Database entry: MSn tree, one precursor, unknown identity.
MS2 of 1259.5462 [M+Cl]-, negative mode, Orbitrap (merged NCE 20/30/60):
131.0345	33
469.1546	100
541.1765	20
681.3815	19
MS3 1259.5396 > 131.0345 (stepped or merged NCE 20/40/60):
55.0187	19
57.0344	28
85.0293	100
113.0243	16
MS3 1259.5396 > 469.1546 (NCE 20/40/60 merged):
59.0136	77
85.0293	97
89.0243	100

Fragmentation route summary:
C57H92ClO28- -(C52H85ClO24)-> C5H7O4-
C57H92ClO28- -(C39H63ClO14)-> C18H29O14-
formula: C57H92O28
smiles: O(C(=O)C12CCC(C)(C)CC1C1=CCC3C4(C)CC(O)C(OC5OC(CO)C(O)C(O)C5O)C(CO)(CO)C4CCC3(C)C1(C)CC2O)C1OCC(O)C(O)C1OC1OC(C)C(OC2OCC(O)C(OC3OCC(O)(CO)C3O)C2O)C(O)C1O
name: Platycodin D
reported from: Platycodon grandiflorus
